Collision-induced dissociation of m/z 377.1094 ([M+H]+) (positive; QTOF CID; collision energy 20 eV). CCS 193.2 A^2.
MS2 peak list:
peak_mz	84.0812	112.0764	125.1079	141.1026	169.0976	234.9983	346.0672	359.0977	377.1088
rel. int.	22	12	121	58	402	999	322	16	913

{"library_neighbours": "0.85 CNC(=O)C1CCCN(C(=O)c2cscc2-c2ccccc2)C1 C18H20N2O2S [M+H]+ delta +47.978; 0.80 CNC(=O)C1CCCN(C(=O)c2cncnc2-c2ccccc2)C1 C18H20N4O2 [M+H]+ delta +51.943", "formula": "C19H21ClN2O2S", "neutral_losses": "CH5N (methylamine) to 346.0672", "groups": "amide, benzene ring, piperidine, thiophene, aryl chloride", "smiles": "Clc1cccc(-c2sc(C(=O)N3CCCC(C(=O)NC)C3)cc2C)c1"}
